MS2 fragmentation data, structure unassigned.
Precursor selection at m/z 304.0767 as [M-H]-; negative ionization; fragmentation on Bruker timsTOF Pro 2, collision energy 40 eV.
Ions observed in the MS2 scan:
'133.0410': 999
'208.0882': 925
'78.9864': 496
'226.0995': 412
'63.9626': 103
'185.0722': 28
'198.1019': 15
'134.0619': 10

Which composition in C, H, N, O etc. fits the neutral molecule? C14H15N3O3S
Molecular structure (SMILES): O=C(Nc1ccccc1NS(C)(=O)=O)c1cccc(C)n1
